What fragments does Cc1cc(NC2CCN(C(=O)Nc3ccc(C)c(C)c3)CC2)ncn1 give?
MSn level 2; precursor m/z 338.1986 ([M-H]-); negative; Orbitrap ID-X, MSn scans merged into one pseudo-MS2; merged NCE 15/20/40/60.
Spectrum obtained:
40.0191	4	C2H2N-
68.0254	2
81.0458	4	C4H5N2-
107.0615	10	C6H7N2-
108.0567	68	C5H6N3-
134.0724	12	C7H8N3-
191.1300	100	C10H15N4-
